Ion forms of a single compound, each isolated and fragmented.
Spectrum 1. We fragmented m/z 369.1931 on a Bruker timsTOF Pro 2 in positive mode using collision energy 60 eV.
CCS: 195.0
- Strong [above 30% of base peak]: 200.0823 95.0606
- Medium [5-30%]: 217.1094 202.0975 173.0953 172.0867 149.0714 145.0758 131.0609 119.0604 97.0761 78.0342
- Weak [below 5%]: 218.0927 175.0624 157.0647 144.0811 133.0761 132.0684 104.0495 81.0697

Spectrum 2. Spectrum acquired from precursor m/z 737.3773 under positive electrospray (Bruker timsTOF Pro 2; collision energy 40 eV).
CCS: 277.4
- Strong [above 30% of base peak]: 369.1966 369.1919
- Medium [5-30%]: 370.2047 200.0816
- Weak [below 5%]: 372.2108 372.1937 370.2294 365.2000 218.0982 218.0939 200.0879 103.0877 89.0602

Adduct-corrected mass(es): 368.1858 from 369.1931 as [M+H]+; 368.1850 from 737.3773 as [2M+H]+.
FORMULA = C20H24N4O3
FRAGMENTS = from the [2M+H]+ precursor, 369.1919 C20H25N4O3+; 200.0816 C11H10N3O+
SMILES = Cc1cc(C)n(-c2ccc(C(=O)N3C(C(=O)O)CC4CCCCC43)cn2)n1
NAME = 1-[6-(3,5-dimethyl-1H-pyrazol-1-yl)pyridine-3-carbonyl]-octahydro-1H-indole-2-carboxylic acid
